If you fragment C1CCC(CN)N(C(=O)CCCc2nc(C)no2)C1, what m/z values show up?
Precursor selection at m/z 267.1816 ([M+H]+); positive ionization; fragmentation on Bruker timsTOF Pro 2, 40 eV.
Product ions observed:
Peak;m/e;Rel. Int. (%);Ion
1;79.0556;7;C6H7+
2;81.0713;13;C6H9+
3;83.0253;2;C3H3N2O+
4;98.0976;49;C6H12N+
5;111.0561;2;C5H7N2O+
6;125.0721;6;C6H9N2O+
7;151.1238;4;C9H15N2+
8;152.1081;100;C9H14NO+
9;153.0667;11;C7H9N2O2+
10;165.1400;2;C10H17N2+
11;193.1341;11;
12;250.1556;6;C13H20N3O2+
